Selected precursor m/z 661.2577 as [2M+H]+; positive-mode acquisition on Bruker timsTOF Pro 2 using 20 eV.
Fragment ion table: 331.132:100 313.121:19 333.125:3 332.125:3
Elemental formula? C14H22N2O5S. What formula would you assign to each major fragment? 331.132 C14H23N2O5S+; 313.121 C14H21N2O4S+. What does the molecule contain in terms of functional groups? amide; alcohol; sulfonamide; benzene ring. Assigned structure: CC(C)NS(=O)(=O)c1ccc(OCC(=O)NCCCO)cc1. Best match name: N-(3-hydroxypropyl)-2-{4-[(propan-2-yl)sulfamoyl]phenoxy}acetamide.
